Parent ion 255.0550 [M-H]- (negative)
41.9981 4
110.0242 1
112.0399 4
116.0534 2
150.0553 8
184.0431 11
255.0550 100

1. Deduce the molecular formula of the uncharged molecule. C9H12N4O3S
2. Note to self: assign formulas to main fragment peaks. 41.9981 CNO-
3. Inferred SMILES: C1CN(C(=O)c2n[nH]c(=O)[nH]c2=O)CCCS1
4. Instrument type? Orbitrap ID-X
5. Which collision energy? NCE 20%
